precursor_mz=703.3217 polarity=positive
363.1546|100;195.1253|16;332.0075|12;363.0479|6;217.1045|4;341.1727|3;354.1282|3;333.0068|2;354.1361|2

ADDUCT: [2M+Na]+
FORMULA: C17H20N6O2
FRAGMENTS: 363.1546 C17H20N6NaO2+, 195.1253 C9H15N4O+
GROUPS: alcohol; tertiary amine; benzene ring; piperidine
SMILES: OC1(Cn2ccnn2)CCCN(Cc2nc(-c3ccccc3)no2)C1
INSTRUMENT: Bruker timsTOF Pro 2
COLLISION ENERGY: 40 eV
CCS: 245.6
